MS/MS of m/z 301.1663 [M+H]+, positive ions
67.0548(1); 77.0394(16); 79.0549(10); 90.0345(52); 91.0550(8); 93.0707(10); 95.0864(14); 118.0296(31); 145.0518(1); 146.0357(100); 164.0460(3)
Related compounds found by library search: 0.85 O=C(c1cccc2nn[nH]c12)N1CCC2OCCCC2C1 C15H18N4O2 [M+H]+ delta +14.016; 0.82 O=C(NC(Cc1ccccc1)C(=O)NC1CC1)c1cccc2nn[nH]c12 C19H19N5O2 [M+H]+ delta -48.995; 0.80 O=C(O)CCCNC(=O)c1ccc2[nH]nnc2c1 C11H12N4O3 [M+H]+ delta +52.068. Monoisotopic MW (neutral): 300.1586. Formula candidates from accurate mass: C16H20N4O2 (+1.3 ppm), C8H24N6O4S (+3.5 ppm), C11H21ClN8 (+4.2 ppm), C10H22F2N4O4 (-6.3 ppm), C11H26FN2O4P (-8.0 ppm); 26 CHNOPSFCl formulas within 10 ppm. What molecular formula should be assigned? C16H20N4O2. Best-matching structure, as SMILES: O=C(NC1CCOC2(CCCC2)C1)c1cccc2nn[nH]c12. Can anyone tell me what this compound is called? N-{6-oxaspiro[4.5]decan-9-yl}-1H-1,2,3-benzotriazole-7-carboxamide. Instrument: Bruker timsTOF Pro 2. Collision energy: 60 eV. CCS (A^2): 170.7.
